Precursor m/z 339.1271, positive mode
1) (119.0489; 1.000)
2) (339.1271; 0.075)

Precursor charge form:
[M+H]+
Theoretical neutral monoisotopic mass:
338.1201
Which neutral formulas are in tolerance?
C18H18N4OS (-0.9 ppm), C11H21F3O8 (+2.9 ppm), C13H18F4N4S (+2.9 ppm), C19H19N2O2P (+4.2 ppm), C15H19FN4O2S (-4.3 ppm); 34 CHNOPSFCl formulas within 5 ppm
Q: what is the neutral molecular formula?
C18H18N4OS
What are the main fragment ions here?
119.0489 C8H7O+
Report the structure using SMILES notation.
c1ccc(C(=O)NNc2ncnc3sc4c(c23)CCCC4)c(C)c1
Name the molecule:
2-methyl-N'-(5,6,7,8-tetrahydro[1]benzothieno[2,3-d]pyrimidin-4-yl)benzohydrazide
Instrument:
Orbitrap ID-X
Collision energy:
NCE 30%
